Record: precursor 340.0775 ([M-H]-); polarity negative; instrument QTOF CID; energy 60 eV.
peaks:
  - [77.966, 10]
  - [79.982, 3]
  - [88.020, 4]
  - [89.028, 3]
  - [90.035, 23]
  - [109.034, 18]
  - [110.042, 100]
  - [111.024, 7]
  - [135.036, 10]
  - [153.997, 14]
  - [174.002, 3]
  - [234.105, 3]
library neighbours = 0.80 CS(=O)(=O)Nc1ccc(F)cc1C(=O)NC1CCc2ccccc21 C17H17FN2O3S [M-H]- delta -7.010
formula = C14H16FN3O4S
smiles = NS(=O)(=O)c1ccc(C(=O)N2C3CCC2CC(=O)NC3)c(F)c1
